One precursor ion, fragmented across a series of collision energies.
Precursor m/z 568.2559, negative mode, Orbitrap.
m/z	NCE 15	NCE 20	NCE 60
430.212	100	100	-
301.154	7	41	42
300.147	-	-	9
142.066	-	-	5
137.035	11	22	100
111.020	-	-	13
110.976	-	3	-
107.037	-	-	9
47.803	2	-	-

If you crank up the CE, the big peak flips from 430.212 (C26H28N3O3-) to 137.035 (C6H5N2O2-).
1. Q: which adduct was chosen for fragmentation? [M-H]-
2. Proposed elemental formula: C32H35N5O5
3. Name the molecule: ML-18
4. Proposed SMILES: COc1ccc(C2(CNC(=O)C(Cc3c[nH]c4ccccc34)NC(=O)Nc3ccc([N+](=O)[O-])cc3)CCCCC2)cc1
